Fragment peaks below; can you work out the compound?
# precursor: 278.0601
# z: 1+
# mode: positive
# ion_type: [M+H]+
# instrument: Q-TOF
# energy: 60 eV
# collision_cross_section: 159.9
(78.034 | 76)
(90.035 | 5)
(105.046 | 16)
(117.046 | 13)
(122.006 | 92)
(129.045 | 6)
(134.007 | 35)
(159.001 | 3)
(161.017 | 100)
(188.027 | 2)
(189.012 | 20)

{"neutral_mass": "277.0521", "fragments": "189.012 C9H5N2OS+, 161.017 C8H5N2S+, 78.034 C5H4N+", "formula": "C12H11N3O3S", "smiles": "O=C(O)CCNC(=O)c1csc(-c2ccccn2)n1"}
